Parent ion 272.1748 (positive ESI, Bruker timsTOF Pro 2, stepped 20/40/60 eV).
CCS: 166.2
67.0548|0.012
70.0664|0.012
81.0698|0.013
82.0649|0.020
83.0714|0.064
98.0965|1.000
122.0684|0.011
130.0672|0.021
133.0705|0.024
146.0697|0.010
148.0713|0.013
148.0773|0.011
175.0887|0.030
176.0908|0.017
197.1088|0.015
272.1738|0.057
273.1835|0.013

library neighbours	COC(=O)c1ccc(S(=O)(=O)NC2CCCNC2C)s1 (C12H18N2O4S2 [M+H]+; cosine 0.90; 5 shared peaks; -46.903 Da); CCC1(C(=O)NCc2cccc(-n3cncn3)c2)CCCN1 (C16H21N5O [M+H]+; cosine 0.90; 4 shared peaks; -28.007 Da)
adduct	[M+H]+
formula	C16H21N3O
fragments	175.0887 C10H11N2O+; 98.0965 C6H12N+
rdbe	8
smiles	CCC1(C(=O)Nc2ccc3[nH]c(C)cc3c2)CCCN1
